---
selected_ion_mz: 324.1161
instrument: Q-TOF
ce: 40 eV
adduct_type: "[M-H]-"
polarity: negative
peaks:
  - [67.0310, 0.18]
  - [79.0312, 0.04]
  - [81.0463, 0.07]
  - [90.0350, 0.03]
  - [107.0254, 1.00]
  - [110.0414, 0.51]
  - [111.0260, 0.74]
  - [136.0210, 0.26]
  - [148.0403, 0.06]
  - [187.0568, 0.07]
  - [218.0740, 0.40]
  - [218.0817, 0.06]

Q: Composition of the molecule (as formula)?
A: C18H16FN3O2
Q: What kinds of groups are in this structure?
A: amide, benzene ring, imidazole, aryl fluoride
Q: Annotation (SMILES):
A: O=C(Cn1ccnc1)NCc1ccccc1Oc1ccccc1F
Q: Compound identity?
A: N-{[2-(2-fluorophenoxy)phenyl]methyl}-2-(1H-imidazol-1-yl)acetamide
